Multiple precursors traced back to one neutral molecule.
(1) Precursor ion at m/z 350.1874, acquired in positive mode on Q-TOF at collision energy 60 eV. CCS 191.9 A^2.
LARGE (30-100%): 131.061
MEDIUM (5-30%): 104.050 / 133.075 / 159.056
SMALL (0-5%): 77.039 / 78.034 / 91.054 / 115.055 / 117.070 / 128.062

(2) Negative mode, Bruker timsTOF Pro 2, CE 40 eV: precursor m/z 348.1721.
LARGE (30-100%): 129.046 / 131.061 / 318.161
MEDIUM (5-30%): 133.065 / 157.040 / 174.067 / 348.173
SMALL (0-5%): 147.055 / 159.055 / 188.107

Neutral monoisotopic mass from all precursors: 349.1801 from 350.1874 as [M+H]+; 349.1794 from 348.1721 as [M-H]-.
formula: C21H23N3O2
fragments: from the [M+H]+ precursor, 159.056 C9H7N2O+, 133.075 C8H9N2+, 131.061 C8H7N2+, 91.054 C7H7+
smiles: O=C(Cc1c[nH]c2ncccc12)N1CCC(c2ccccc2)C(CO)C1
